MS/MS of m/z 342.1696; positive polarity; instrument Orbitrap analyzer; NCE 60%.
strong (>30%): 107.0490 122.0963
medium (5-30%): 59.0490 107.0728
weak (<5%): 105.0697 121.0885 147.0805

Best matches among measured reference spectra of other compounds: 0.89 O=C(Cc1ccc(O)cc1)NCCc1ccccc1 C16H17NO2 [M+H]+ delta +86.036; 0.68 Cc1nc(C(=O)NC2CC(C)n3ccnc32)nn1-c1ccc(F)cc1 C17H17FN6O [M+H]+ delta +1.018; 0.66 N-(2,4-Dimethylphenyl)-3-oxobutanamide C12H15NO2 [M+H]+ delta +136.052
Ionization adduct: [M+H]+
Formula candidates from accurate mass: C10H21F2N7O4 (0.0 ppm), C12H27N3O6S (+0.8 ppm), C20H23NO4 (-1.1 ppm); 22 CHNOPSFCl formulas within 5 ppm
Composition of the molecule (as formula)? C20H23NO4
Major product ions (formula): 122.0963 C8H12N+, 121.0885 C8H11N+, 107.0728 C7H9N+, 107.0490 C7H7O+, 59.0490 C3H7O+
Compound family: Phenoxyacetic acid derivatives
Annotated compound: Efaproxiral
Structure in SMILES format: c1cc(OC(C)(C)C(=O)O)ccc1CC(=O)Nc1cc(C)cc(C)c1
